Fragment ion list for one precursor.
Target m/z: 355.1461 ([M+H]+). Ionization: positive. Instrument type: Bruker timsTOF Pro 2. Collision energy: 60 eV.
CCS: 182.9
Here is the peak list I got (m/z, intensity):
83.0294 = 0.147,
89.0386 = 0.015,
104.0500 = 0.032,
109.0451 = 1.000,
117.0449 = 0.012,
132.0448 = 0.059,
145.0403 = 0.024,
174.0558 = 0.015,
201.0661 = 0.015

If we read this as [M+H]+, the neutral should be 355.1461 - 1.0073 = 354.1388 Da.
At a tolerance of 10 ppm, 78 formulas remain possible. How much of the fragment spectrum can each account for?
C13H19FN8OS +0.5 ppm, 100%
C17H20F2N2O4 -0.8 ppm, 100%
C20H19FN2O3 +2.4 ppm, 100%
C10H17F3N8O3 +3.5 ppm, 95%
C18H16F2N6 -4.6 ppm, 98%
C17H20F2N2O4 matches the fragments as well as C20H19FN2O3; still, the formula is C20H19FN2O3 (+2.4 ppm, RDBE 12).
Diagnostic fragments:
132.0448 C8H6NO+, loss of C12H14FNO2
109.0451 C7H6F+, loss of C13H14N2O3; fluorobenzyl
104.0500 C7H6N+, loss of C13H14FNO3
Compound: CCN(Cc1ccccc1F)C(=O)c1cccc(N2C(=O)CCC2=O)c1; Formula: C20H19FN2O3
